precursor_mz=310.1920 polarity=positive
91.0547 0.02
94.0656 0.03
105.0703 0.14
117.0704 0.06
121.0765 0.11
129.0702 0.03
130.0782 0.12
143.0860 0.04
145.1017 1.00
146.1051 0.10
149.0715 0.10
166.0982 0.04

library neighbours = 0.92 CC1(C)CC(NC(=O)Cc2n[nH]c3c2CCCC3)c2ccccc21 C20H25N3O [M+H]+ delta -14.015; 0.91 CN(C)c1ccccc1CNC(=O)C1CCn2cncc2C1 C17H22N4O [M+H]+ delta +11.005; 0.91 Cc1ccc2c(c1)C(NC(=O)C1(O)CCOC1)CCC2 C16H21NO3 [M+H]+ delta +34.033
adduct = [M+H]+
neutral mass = 309.1841
formula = C19H23N3O
fragments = 149.0715 C8H9N2O+; 145.1017 C11H13+; 130.0782 C10H10+; 121.0765 C7H9N2+; 105.0703 C8H9+
smiles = Cc1ccc2c(c1)C(NC(=O)C1CC1c1cnn(C)c1)CCC2
instrument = Bruker timsTOF Pro 2
collision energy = 40 eV
ccs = 180.8
